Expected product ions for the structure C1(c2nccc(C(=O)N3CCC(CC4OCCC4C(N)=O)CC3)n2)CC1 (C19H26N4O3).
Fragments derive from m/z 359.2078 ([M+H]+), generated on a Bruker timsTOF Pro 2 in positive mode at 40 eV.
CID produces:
**Tall (30-100%)** 119.0607 [C7H7N2+], 176.0821 [C9H10N3O+], 274.1557 [C15H20N3O2+], 342.1820 [C19H24N3O3+]
**Medium (5-30%)** 91.0548 [C7H7+], 93.0704 [C7H9+], 105.0702 [C8H9+], 107.0862 [C8H11+], 121.0766 [C7H9N2+], 164.0820 [C8H10N3O+], 228.1134 [C13H14N3O+], 359.2084 [C19H27N4O3+]
